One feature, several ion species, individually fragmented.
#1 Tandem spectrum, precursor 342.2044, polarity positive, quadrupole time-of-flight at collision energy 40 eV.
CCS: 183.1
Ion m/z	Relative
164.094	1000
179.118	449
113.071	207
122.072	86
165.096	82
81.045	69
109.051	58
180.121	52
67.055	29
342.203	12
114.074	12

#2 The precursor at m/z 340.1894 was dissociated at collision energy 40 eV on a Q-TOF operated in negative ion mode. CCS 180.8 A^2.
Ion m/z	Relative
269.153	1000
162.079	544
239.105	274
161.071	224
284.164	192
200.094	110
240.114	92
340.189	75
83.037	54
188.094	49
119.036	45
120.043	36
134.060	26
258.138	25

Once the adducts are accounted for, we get 341.1971 from 342.2044 as [M+H]+, 341.1967 from 340.1894 as [M-H]-.
{"formula": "C17H23N7O", "fragments": "from the [M+H]+ precursor, 179.118 C10H15N2O+; 164.094 C7H10N5+; 113.071 C5H9N2O+; 81.045 C4H5N2+", "smiles": "CCc1nnc(CC2CCC(Nc3c(C)c(C)nc4ncnn34)C2)o1"}
